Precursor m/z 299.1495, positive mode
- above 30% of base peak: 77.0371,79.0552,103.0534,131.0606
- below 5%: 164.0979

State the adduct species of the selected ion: [M+H]+. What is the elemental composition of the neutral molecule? C16H18N4O2. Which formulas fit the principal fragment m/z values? 131.0606 C8H7N2+, 79.0552 C6H7+, 77.0371 C6H5+. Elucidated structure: C1CCN(C2CN(C(=O)Cc3ccc4cn[nH]c4c3)C2)C1=O. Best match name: 1-{1-[2-(1H-indazol-6-yl)acetyl]azetidin-3-yl}pyrrolidin-2-one. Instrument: Bruker timsTOF Pro 2. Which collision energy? 60 eV. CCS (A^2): 138.9.
